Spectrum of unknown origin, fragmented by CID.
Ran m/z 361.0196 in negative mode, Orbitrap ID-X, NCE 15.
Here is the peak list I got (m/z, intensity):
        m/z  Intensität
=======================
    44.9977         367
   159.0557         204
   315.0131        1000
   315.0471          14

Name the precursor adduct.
[M+HCOO]-
Q: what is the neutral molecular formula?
C15H13BrN2O
Candidate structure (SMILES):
CC1(c2ccc(Br)cc2)NC(=O)c2ccccc2N1
